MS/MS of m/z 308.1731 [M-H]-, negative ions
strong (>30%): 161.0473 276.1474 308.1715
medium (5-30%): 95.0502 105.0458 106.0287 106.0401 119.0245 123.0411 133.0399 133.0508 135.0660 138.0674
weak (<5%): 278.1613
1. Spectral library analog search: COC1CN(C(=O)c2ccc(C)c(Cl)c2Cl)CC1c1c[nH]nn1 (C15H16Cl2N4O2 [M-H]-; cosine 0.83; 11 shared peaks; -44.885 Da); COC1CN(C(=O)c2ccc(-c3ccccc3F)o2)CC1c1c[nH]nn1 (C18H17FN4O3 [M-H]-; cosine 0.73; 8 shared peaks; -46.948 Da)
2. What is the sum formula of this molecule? C14H23N5O3
3. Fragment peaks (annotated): 276.1474 C13H18N5O2-; 161.0473 C7H5N4O-; 138.0674 C6H8N3O-; 135.0660 C6H7N4-; 133.0399 C7H5N2O-; 119.0245 C6H3N2O-; 105.0458 C6H5N2-; 95.0502 C6H7O-
4. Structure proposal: n1n[nH]cc1C1CN(C(=O)N2CC(C)OC(C)C2)CC1OC
5. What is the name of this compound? (2R,6S)-4-[(3RS,4RS)-3-methoxy-4-(1H-1,2,3-triazol-4-yl)pyrrolidine-1-carbonyl]-2,6-dimethylmorpholine
6. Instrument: Bruker timsTOF Pro 2
7. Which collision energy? 40 eV
8. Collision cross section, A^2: 185.6
